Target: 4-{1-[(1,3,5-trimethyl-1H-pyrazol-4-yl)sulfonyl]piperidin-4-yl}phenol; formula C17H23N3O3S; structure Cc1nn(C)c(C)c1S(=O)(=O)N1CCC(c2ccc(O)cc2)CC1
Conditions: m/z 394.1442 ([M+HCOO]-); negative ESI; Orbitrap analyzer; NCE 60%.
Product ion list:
41.9981 3
44.9977 100
109.0768 4 C6H9N2-
119.0497 16 C8H7O-
173.0384 28 C6H9N2O2S-
